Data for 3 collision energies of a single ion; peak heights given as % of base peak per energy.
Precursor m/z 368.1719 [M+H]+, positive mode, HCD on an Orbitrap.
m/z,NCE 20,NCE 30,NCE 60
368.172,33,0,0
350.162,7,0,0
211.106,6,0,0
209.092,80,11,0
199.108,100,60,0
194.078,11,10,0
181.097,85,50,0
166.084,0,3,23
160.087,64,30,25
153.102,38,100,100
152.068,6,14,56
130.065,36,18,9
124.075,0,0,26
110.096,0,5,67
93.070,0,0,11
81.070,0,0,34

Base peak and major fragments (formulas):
209.092 C10H13N2O3+, 181.097 C9H13N2O2+, 160.087 C9H10N3+, 153.102 C8H13N2O+, 130.065 C9H8N+, 124.075 C7H10NO+, 110.096 C7H12N+, 93.070 C7H9+
Deduce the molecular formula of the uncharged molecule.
C19H21N5O3
Propose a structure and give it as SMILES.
O=C(CN1C(=O)NC2(CCCCC2)C1=O)Nc1cccc(-c2cn[nH]c2)c1
